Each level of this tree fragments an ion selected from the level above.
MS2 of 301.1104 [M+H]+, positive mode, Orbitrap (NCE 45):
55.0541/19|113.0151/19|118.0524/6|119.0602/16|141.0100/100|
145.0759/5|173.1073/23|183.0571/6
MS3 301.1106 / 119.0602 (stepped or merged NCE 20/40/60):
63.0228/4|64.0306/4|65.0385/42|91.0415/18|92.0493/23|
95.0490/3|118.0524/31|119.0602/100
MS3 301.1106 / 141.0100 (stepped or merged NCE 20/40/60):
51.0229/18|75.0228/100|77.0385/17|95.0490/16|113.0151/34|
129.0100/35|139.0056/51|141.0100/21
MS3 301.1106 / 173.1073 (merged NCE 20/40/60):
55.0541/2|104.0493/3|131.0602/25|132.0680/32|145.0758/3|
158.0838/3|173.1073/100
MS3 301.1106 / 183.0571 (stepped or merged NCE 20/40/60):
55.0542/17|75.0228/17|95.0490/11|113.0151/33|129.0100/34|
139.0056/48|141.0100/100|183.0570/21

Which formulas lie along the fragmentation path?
C17H18ClN2O+, minus C10H11ClO gives C7H7N2+
C17H18ClN2O+, minus C10H12N2 gives C7H6ClO+
C17H18ClN2O+, minus C6H5ClO gives C11H13N2+
C17H18ClN2O+, minus C7H6N2 gives C10H12ClO+
{"formula": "C17H17ClN2O", "smiles": "Clc1ccc(OCCCCn2cnc3ccccc32)cc1"}
